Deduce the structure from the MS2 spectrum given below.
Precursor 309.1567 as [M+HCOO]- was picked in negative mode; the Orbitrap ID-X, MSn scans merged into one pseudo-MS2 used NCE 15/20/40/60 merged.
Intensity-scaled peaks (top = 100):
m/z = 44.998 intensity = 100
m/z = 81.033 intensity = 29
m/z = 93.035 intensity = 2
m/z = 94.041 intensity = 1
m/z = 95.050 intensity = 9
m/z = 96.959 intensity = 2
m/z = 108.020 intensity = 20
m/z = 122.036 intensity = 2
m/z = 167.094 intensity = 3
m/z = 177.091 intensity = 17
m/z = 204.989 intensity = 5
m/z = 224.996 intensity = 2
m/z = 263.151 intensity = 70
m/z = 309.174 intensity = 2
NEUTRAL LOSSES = CH2O2 (formic acid from the adduct) to 263.151
FORMULA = C13H20N4O2
SMILES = CN(C)C(=O)Cn1cc(NC(=O)C2CC2(C)C)cn1
